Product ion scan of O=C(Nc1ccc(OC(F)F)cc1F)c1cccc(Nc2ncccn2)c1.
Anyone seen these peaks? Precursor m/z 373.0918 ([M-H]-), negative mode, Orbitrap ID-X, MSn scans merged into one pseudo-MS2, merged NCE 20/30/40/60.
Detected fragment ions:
303.089 999 C17H11N4O2-
353.085 531 C18H11F2N4O2-
333.079 179 C18H10FN4O2-
195.067 117 C11H7N4-
105.022 109
285.078 100 C17H9N4O-
248.083 95
302.081 75
164.015 74 C8H3FNO2-
373.092 65 C18H12F3N4O2-
286.086 59
301.073 58 C17H9N4O2-
